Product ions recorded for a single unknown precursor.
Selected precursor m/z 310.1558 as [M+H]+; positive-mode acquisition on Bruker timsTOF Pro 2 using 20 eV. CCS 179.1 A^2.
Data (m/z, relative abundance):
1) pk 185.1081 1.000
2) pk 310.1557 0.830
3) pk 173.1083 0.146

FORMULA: C18H19N3O2
SMILES: Cc1ccc(C(=O)NCc2c(C)nn(-c3ccccc3)c2C)o1
